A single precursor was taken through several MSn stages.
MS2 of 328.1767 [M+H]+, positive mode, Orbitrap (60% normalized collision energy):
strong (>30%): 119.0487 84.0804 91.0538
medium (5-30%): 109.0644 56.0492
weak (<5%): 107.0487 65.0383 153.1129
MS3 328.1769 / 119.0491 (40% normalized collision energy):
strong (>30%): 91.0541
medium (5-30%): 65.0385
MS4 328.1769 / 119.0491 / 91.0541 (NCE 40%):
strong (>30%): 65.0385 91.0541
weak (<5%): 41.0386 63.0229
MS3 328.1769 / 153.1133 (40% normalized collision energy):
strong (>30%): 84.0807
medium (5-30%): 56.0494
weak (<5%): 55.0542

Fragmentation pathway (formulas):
C17H22N5O2+, minus C9H15N5O gives C8H7O+, minus CO gives C7H7+
C17H22N5O2+, minus C10H9NO2 gives C7H13N4+
FORMULA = C17H21N5O2
SMILES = Cc1ccccc1C(=O)NCC(=O)N1CCCC(n2cncn2)C1
